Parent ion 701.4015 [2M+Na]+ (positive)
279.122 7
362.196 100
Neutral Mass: 339.2059
Formula: C19H25N5O
Fragments: 362.196 C19H25N5NaO+; 279.122 C14H16N4NaO+
Smiles: Cc1ccc2c(c1)N(C(=O)c1nnn(C3CCNCC3)c1C)CCC2
Name: 7-methyl-1-[5-methyl-1-(piperidin-4-yl)-1H-1,2,3-triazole-4-carbonyl]-1,2,3,4-tetrahydroquinoline
Instrument: Bruker timsTOF Pro 2
Collision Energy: 60 eV
Ccs: 276.0
